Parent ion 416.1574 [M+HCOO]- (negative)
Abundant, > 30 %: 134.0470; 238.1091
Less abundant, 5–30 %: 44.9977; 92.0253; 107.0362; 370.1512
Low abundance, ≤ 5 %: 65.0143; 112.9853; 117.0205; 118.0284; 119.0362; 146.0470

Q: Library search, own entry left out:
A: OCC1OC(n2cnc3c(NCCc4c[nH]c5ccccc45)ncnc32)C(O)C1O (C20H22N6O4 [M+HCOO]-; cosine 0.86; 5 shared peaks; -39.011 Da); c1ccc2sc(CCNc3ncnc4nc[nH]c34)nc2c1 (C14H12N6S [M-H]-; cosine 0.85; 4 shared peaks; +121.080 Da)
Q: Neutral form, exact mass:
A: 371.1594
Q: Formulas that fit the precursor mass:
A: C14H26FNO9 (+0.1 ppm), C18H21N5O4 (-0.4 ppm), C17H29Cl2F2NO (-0.6 ppm); 36 CHNOPSFCl formulas within 5 ppm
Q: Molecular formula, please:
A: C18H21N5O4
Q: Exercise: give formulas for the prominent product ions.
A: 370.1512 C18H20N5O4-, 146.0470 C6H4N5-, 134.0470 C5H4N5-
Q: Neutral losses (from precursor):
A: CH2O2 (formic acid from the adduct) to 370.1512
Q: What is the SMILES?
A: OCC1OC(n2cnc3c(NCCc4ccccc4)ncnc32)C(O)C1O
Q: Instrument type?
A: Orbitrap ID-X, MSn scans merged into one pseudo-MS2
Q: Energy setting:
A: stepped or merged NCE 15/20/40/60
